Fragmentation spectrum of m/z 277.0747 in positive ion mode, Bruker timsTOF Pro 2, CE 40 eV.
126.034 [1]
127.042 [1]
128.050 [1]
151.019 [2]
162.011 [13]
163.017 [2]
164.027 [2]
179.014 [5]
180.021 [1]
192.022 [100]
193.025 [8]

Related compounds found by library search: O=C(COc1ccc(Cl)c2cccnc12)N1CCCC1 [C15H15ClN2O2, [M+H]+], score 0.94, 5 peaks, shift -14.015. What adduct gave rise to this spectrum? [M+H]+. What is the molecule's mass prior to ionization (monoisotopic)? 276.0666. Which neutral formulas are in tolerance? C11H14ClFN2O3 (-1.0 ppm), C14H13ClN2O2 (+3.1 ppm), C12H9F5N2 (-4.2 ppm), C9H13FN4O3S (-6.6 ppm); 44 CHNOPSFCl formulas within 10 ppm. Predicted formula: C14H13ClN2O2. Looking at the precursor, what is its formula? C14H14ClN2O2+. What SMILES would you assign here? c12cccnc1c(OCC(=O)NC1CC1)ccc2Cl. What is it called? 2-[(5-chloroquinolin-8-yl)oxy]-N-cyclopropylacetamide.
